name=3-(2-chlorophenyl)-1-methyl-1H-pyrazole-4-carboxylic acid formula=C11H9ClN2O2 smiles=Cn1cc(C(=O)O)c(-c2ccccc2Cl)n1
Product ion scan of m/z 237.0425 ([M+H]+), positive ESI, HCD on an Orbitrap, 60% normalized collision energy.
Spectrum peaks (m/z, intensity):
BIG PEAKS (30-100%): 42.0339	89.0385	116.0495	117.0573	125.0153 [C7H6Cl+]	128.0621	130.0652	142.0526 [C9H6N2+]	150.0105	178.0056	184.0632 [C11H8N2O+]	219.0321 [C11H8ClN2O+].
